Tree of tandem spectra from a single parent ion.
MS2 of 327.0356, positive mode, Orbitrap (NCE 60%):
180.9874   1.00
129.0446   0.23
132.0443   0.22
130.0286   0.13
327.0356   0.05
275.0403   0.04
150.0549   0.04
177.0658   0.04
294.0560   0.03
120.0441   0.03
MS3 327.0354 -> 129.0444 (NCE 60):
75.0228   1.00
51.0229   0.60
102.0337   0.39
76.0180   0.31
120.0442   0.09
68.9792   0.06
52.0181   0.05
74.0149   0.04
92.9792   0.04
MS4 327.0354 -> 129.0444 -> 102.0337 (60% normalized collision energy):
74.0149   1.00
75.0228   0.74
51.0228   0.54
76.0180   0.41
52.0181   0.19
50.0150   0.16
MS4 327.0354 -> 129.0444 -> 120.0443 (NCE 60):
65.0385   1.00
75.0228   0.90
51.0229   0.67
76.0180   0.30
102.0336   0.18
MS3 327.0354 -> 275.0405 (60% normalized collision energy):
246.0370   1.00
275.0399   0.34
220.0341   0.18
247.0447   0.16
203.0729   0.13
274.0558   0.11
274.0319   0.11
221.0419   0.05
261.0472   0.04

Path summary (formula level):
C17H12ClN2OS+ -(C9H7ClOS)-> C8H5N2+ -(CHN)-> C7H4N+
1. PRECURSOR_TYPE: [M+H]+
2. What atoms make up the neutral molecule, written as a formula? C17H11ClN2OS
3. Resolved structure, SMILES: c1cc2scc(Cc3nc(=O)c4ccccc4[nH]3)c2cc1Cl
